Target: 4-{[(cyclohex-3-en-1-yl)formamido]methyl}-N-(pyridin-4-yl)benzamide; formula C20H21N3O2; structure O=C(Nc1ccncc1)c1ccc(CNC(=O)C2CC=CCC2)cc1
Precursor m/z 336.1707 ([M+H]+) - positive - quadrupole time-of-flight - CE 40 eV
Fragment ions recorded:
strong (>30%): 134.0606 [C8H8NO+] 242.1181 [C15H16NO2+]
medium (5-30%): 81.0706 [C6H9+] 96.0451 [C5H6NO+] 106.0659 [C7H8N+] 132.0452 [C8H6NO+]
weak (<5%): 79.0549 [C6H7+] 105.0341 [C7H5O+] 116.0498 [C8H6N+] 183.0930 [C12H11N2+] 188.0717 [C11H10NO2+] 214.1232 [C14H16NO+]
CCS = 199.5
